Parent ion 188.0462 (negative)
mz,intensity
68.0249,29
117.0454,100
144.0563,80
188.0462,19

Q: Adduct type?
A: [M-H]-
Q: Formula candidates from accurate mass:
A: C6H11ClF3N (+1.4 ppm), C9H7N3O2 (-1.9 ppm)
Q: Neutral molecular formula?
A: C9H7N3O2
Q: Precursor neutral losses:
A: CO2 (carbon dioxide) to 144.0563
Q: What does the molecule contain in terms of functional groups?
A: carboxylic acid; benzene ring
Q: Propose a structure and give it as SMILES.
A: c1ccc(C(=O)O)cc1-n1cncn1
Q: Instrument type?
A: Orbitrap ID-X
Q: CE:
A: 20% (normalized)
